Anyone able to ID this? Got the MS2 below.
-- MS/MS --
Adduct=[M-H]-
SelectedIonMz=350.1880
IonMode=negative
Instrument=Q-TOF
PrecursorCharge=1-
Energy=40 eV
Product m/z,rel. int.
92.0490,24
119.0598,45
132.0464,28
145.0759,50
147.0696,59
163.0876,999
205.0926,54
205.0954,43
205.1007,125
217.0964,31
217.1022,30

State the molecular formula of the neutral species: C21H25N3O2. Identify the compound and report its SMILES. CC(=O)Nc1cccc(CNC(=O)C2CCCN2Cc2ccccc2)c1. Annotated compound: 1-benzyl-N-[(3-acetamidophenyl)methyl]pyrrolidine-2-carboxamide.
